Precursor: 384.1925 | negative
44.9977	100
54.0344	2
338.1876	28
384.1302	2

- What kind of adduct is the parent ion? [M+HCOO]-
- Best-fit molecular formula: C20H25N3O2
- Functional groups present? amide; benzene ring; pyrazole
- Translate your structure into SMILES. Cn1nc(C2CC2)cc1CNC(=O)C1CCCOC1c1ccccc1
- MS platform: Orbitrap ID-X
- Energy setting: merged NCE 15/20/60
